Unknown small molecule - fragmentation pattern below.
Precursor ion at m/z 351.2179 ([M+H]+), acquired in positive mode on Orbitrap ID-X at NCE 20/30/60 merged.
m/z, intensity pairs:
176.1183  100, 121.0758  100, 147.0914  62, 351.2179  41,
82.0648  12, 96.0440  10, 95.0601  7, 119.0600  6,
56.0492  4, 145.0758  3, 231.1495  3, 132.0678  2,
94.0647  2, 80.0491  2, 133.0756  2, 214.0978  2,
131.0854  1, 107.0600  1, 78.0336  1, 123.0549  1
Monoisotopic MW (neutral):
350.2107
What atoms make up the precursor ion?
C21H27N4O+
Major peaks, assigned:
176.1183 C10H14N3+; 147.0914 C9H11N2+; 121.0758 C7H9N2+; 96.0440 C5H6NO+; 82.0648 C5H8N+
What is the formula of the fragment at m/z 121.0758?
C7H9N2+
What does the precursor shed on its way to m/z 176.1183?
C11H13NO
Neutral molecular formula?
C21H26N4O
IHD?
11
Groups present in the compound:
amide; tertiary amine; aniline nitrogen; benzene ring; pyridine; piperazine
Canonical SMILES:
O=C(CN1CCN(c2ccccn2)CC1)N1CC(Cc2ccccc2)C1
